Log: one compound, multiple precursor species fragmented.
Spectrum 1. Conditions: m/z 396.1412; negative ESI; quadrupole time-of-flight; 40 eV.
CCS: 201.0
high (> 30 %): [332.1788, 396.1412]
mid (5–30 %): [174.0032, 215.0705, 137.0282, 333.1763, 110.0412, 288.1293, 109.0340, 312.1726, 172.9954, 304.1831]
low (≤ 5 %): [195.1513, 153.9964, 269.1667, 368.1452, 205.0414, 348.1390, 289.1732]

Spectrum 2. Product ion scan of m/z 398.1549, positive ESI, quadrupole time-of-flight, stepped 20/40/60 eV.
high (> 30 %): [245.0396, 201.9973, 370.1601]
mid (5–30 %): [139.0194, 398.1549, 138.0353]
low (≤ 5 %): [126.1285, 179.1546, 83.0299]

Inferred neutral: 397.1485 from 396.1412 as [M-H]-; 397.1476 from 398.1549 as [M+H]+
Formula: C18H24FN3O4S
Fragments: from the [M-H]- precursor, 368.1452 C17H23FN3O3S-; 174.0032 C6H5FNO2S-; 172.9954 C6H4FNO2S-; 153.9964 C6H4NO2S-; 110.0412 C6H5FN-
Smiles: NS(=O)(=O)c1ccc(C(=O)N2CCNC(=O)C2CC2CCCCC2)c(F)c1
